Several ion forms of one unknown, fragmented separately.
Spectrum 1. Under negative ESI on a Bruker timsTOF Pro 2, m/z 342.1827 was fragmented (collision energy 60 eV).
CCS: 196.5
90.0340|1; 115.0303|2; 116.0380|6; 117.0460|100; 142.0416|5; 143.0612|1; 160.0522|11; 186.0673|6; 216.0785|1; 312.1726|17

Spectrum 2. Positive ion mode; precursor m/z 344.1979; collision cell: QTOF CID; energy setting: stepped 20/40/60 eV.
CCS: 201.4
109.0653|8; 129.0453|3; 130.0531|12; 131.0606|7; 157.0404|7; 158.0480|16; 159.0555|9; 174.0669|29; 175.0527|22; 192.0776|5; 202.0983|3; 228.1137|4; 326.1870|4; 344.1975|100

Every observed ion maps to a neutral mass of 343.1900 from 342.1827 as [M-H]-; 343.1906 from 344.1979 as [M+H]+.
Formula	C19H25N3O3
Fragments	from the [M-H]- precursor, 312.1726 C18H22N3O2-, 186.0673 C10H8N3O-, 160.0522 C8H6N3O-, 117.0460 C7H5N2-, 116.0380 C7H4N2-
Smiles	C1C(NC(=O)c2ccc3[nH]c(CO)nc3c2)CCOC12CCCCC2
